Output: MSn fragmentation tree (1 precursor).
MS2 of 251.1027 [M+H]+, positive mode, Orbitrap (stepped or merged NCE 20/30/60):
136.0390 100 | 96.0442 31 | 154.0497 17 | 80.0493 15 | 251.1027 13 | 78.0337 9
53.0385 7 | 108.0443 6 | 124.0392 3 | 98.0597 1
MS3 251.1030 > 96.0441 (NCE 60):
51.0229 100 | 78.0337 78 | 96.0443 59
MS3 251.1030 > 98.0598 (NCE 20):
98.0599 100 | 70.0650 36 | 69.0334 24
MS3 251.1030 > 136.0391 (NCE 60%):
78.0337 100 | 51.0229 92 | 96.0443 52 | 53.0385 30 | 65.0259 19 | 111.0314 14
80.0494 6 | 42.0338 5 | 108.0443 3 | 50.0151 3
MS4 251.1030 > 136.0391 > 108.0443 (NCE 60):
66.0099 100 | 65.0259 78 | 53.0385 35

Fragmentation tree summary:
C12H15N2O4+ -(C7H9NO3)-> C5H6NO+
C12H15N2O4+ -(C7H7NO3)-> C5H8NO+
C12H15N2O4+ -(C5H9NO2)-> C7H6NO2+ -(CO)-> C6H6NO+
MolecularFormula:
C12H14N2O4
Best-matching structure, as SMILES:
COc1ncccc1C(=O)N1CCC(C(=O)O)C1
